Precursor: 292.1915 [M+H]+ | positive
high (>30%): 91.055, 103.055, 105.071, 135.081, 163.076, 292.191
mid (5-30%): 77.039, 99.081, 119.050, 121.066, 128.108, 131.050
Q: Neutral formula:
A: C17H25NO3
Q: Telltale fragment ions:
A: 91.055 = benzyl/tropylium, 77.039 = phenyl
Q: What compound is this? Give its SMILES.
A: COC(=O)C(c1ccccc1C)N(C)CC1CCOCC1
Q: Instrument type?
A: Bruker timsTOF Pro 2
Q: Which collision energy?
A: stepped 20/40/60 eV
Q: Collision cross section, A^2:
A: 169.7
